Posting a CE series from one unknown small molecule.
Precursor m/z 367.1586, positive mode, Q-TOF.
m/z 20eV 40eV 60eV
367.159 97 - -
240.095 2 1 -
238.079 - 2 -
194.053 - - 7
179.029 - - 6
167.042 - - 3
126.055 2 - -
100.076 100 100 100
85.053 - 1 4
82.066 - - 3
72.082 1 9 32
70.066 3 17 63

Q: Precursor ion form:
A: [M+H]+
Q: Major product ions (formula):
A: 100.076 C5H10NO+; 72.082 C4H10N+; 70.066 C4H8N+
Q: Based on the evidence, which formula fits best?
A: C17H20F2N4O3
Q: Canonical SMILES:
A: CN1CCOC(c2nc(-c3cc(F)c(N4CCOCC4)c(F)c3)no2)C1
